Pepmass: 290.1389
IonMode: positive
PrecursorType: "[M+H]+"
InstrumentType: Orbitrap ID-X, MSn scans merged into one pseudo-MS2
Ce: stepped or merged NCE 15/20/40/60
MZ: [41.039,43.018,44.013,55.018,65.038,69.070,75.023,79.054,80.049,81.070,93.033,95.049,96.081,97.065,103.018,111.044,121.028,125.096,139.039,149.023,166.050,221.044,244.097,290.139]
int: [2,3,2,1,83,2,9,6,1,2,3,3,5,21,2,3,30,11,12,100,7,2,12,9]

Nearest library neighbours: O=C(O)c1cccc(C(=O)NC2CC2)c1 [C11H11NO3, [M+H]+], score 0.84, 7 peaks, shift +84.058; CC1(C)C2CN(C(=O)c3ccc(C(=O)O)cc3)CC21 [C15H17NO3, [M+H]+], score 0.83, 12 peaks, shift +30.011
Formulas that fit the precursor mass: C16H19NO4 (+0.7 ppm), C14H21F2NOS (+1.5 ppm), C9H16F5N5 (-3.3 ppm), C11H20ClN5O2 (+3.7 ppm); 11 CHNOPSFCl formulas within 5 ppm
Write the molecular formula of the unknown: C16H19NO4
Write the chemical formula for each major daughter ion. 149.023 C8H5O3+, 121.028 C7H5O2+, 65.038 C5H5+
Calculate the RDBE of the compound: 8
Annotated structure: CCOC1CC2(C1)CC2NC(=O)c1cccc(C(=O)O)c1
